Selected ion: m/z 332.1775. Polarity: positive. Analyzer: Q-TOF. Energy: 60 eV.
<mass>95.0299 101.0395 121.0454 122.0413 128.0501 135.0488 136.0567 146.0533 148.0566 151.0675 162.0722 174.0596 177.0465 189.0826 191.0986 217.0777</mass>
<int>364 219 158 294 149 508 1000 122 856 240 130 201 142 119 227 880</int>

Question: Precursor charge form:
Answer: [M+H]+
Question: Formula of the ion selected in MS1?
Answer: C18H23FN3O2+
Question: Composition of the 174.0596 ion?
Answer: C10H7FN2+
Question: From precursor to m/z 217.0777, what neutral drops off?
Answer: C6H13NO
Question: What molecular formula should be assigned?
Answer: C18H22FN3O2
Question: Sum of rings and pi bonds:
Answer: 9
Question: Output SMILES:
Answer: n1c(C)c(C(=O)NCC2CCCOC2)c(C)n1-c1ccc(F)cc1
